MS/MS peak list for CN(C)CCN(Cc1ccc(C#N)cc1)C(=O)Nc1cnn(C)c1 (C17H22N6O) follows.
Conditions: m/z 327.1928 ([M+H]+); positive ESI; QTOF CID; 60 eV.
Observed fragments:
major (> 30 %): 116.050 [C8H6N+]
moderate (5–30 %): 72.082 [C4H10N+],89.039 [C7H5+]
minor (≤ 5 %): 70.066 [C4H8N+]
